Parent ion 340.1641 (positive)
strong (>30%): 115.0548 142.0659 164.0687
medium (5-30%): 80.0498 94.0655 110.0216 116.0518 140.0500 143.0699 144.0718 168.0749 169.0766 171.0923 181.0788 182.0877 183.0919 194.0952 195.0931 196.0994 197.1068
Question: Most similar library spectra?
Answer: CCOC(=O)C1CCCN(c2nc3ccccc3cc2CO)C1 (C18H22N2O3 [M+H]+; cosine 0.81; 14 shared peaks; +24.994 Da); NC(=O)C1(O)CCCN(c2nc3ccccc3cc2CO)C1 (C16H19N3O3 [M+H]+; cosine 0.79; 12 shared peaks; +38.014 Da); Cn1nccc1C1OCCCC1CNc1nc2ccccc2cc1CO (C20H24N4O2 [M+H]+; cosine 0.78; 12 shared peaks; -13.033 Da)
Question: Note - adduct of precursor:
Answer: [M+H]+
Question: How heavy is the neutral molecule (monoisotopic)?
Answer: 339.1558
Question: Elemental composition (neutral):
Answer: C17H20F3N3O
Question: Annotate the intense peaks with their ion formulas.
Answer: 164.0687 C7H9F3N+; 140.0500 C10H6N+; 110.0216 C3H3F3N+
Question: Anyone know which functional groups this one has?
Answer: alcohol; tertiary amine; benzene ring; pyridine; pyrrolidine; trifluoromethyl
Question: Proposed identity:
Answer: [2-({[1-(2,2,2-trifluoroethyl)pyrrolidin-3-yl]methyl}amino)quinolin-3-yl]methanol
Question: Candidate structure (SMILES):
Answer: OCc1cc2ccccc2nc1NCC1CCN(CC(F)(F)F)C1
Question: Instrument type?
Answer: Bruker timsTOF Pro 2
Question: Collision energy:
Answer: 60 eV
Question: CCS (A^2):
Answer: 171.6
